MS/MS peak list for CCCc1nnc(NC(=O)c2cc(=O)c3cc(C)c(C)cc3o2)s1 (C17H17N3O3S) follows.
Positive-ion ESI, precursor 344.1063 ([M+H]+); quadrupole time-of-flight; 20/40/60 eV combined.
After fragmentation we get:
mz <- c(105.0705, 117.0702, 170.0392, 175.0763, 257.1297, 344.1079)
ab <- c(0.09, 0.07, 0.10, 0.55, 0.11, 1.00)
ion <- c(NA, "C9H9+", "C6H8N3OS+", "C11H11O2+", NA, "C17H18N3O3S+")
